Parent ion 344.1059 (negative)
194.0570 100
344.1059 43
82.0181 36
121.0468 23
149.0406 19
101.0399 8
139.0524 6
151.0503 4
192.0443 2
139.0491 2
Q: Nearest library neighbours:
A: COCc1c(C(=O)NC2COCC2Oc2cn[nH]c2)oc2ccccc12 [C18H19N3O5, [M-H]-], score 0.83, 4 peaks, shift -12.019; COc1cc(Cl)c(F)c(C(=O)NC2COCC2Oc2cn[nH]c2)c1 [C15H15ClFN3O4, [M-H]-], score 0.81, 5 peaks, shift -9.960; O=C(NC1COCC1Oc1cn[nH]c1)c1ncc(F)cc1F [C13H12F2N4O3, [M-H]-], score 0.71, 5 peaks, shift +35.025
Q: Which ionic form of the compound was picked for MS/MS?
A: [M-H]-
Q: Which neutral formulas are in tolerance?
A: C17H16FN3O4 (+2.0 ppm), C12H22F2NO6P (-6.1 ppm), C12H25ClNO6P (+6.9 ppm), C8H15F4N9S (+7.1 ppm), C12H22F3N3OS2 (-7.1 ppm); 76 CHNOPSFCl formulas within 10 ppm
Q: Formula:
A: C17H16FN3O4
Q: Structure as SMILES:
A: Cc1c(C(=O)NC2COCC2Oc2cn[nH]c2)oc2ccc(F)cc12
Q: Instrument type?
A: Bruker timsTOF Pro 2
Q: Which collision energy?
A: stepped 20/40/60 eV
Q: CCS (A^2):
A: 179.7
